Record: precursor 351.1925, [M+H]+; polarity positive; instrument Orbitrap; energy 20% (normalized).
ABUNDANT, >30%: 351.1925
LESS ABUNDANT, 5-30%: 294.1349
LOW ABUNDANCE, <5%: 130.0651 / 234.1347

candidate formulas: C15H27FN2O6 (-0.3 ppm), C19H22N6O (-0.8 ppm), C21H25F3O (-1.5 ppm); 22 CHNOPSFCl formulas within 5 ppm
formula: C19H22N6O
precursor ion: C19H23N6O+
fragments: 294.1349 C16H16N5O+; 234.1347 C11H16N5O+
rdbe: 12
groups: amide, tertiary amine, benzene ring, indole, piperazine, pyrimidine
smiles: CN1CCN(c2cc(NC(=O)Cn3ccc4ccccc43)ncn2)CC1
